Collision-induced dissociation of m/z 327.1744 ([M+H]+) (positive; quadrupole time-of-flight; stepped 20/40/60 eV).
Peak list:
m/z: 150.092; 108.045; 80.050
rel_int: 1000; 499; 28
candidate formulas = C16H26N2O3S (+2.2 ppm), C14H31O4PS (-2.9 ppm), C17H19FN6 (+4.9 ppm); 37 CHNOPSFCl formulas within 10 ppm
formula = C16H26N2O3S
fragments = 150.092 C9H12NO+; 108.045 C6H6NO+
rdbe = 5
smiles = Cc1c(C(=O)NC2CCCCC2S(C)(=O)=O)ccn1C(C)C
